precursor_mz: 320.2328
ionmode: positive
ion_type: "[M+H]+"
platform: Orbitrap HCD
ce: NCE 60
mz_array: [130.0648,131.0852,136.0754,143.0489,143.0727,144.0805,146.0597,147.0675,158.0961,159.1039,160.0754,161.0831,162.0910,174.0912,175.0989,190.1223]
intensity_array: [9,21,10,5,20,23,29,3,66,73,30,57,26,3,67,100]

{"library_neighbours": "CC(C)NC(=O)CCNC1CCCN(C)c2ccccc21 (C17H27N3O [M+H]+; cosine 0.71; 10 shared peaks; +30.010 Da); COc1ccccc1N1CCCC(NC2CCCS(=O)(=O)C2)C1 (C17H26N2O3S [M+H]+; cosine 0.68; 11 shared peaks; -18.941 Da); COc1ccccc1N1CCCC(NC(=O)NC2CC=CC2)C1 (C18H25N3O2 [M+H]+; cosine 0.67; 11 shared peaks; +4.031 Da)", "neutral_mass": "319.2260", "candidate_formulas": "C18H29N3O2 (-1.4 ppm), C11H26FN9O (+3.4 ppm), C11H29N9S (-3.6 ppm); 4 CHNOPSFCl formulas within 5 ppm", "formula": "C18H29N3O2", "fragments": "190.1223 C12H16NO+; 175.0989 C11H13NO+; 162.0910 C10H12NO+; 161.0831 C10H11NO+; 160.0754 C10H10NO+; 159.1039 C11H13N+; 158.0961 C11H12N+; 146.0597 C9H8NO+", "smiles": "COc1c(N)ccc2c1CCCC(N1CCN(CCO)CC1)C2"}
